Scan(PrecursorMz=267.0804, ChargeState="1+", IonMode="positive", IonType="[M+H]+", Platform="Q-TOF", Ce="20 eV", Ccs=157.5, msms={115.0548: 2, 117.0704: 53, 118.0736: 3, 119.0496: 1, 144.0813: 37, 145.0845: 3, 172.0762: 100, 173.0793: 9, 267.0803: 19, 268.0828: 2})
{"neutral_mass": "266.0725", "precursor_ion": "C12H15N2O3S+", "fragments": "172.0762 C11H10NO+, 144.0813 C10H10N+", "formula": "C12H14N2O3S", "rdbe": "7", "groups": "sulfonamide, benzene ring", "smiles": "Cc1ccc(-c2nc(CNS(C)(=O)=O)co2)cc1"}
